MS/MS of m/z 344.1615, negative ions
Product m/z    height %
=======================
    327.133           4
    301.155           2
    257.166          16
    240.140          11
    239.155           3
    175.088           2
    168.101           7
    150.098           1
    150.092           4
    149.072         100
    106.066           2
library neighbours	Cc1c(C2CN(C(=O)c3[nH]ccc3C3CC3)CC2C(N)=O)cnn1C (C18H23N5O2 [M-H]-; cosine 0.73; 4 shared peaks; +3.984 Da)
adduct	[M-H]-
formula	C18H23N3O4
precursor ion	C18H22N3O4-
fragments	257.166 C16H21N2O-; 240.140 C16H18NO-; 168.101 C9H14NO2-; 150.092 C9H12NO-; 149.072 C8H9N2O-
name	1-{4-[(carbamoylamino)methyl]benzoyl}-octahydro-1H-indole-2-carboxylic acid
smiles	NC(=O)NCc1ccc(C(=O)N2C(C(=O)O)CC3CCCCC32)cc1
instrument	Bruker timsTOF Pro 2
collision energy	40 eV
ccs	179.6
